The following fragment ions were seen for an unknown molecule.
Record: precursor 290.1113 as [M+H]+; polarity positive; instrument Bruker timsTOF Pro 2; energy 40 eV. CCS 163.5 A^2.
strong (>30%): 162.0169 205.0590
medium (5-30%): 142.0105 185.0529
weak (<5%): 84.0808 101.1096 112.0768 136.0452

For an [M+H]+ ion, the uncharged species has mass 290.1113 - 1.0073 = 289.1040 Da.
Taking C12H14F3N3O2 from the 28 candidates at 10 ppm (+0.7 ppm error, RDBE 6).
Formulas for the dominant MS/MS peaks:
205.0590 C8H8F3N2O+, loss of C4H7NO
162.0169 C6H3F3NO+, loss of C6H12N2O
Fragment-to-structure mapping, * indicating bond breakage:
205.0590 *CCN(*)C(=O)c1c[nH]c(C(F)(F)F)c1
162.0169 *C(=O)c1c[nH]c(C(F)(F)F)c1
Taken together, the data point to N1CCN(C(=O)c2c[nH]c(C(F)(F)F)c2)C(C)(C)C1=O (C12H14F3N3O2).
